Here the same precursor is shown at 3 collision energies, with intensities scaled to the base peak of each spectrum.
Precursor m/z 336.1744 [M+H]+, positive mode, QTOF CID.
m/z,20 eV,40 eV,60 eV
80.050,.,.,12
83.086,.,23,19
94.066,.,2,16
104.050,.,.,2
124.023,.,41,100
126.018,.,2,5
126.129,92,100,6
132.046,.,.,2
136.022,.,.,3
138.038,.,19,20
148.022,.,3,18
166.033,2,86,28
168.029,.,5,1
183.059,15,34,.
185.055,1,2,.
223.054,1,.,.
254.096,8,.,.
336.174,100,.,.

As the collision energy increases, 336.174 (C17H26N3O2S+) gives way to 124.023 (C6H6NS+) as the dominant ion.
FORMULA: C17H25N3O2S
SMILES: CN(CC(=O)Nc1ccccc1SCC(N)=O)C1CCCCC1
